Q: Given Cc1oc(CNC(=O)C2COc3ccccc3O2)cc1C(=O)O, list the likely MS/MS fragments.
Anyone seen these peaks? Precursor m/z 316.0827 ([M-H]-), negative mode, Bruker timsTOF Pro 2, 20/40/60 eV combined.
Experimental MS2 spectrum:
178.0512; 100,
110.0618; 98,
108.0464; 74,
109.0300; 68,
134.0253; 32,
202.0874; 32,
316.0828; 28,
118.0308; 27,
81.0222; 23,
93.0354; 21,
137.0247; 21,
83.0506; 19,
150.0557; 16,
108.0225; 15,
107.0386; 13,
246.0781; 11
Collision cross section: 167.6
